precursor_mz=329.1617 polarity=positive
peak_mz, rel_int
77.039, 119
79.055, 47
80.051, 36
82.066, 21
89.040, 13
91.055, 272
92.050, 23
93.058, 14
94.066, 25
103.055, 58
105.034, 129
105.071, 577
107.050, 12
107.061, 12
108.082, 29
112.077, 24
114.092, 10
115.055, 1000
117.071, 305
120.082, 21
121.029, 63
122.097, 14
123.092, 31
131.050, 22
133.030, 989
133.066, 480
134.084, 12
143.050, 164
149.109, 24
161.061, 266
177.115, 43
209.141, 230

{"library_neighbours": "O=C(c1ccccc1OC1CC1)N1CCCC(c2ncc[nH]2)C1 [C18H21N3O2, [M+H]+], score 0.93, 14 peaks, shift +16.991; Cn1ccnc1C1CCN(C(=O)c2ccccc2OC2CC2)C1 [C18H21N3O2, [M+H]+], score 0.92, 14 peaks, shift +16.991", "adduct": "[M+H]+", "neutral_mass": "328.1535", "formula": "C17H20N4O3", "fragments": "161.061 C10H9O2+, 143.050 C10H7O+, 133.066 C9H9O+, 133.030 C8H5O2+, 117.071 C9H9+, 115.055 C9H7+, 105.071 C8H9+, 91.055 C7H7+", "diagnostic_ions": "105.034 = benzoyl; 77.039 = phenyl", "smiles": "COC1CN(C(=O)c2ccccc2OC2CC2)CC1c1c[nH]nn1", "instrument": "Bruker timsTOF Pro 2", "collision_energy": "40 eV", "ccs": "259.4"}
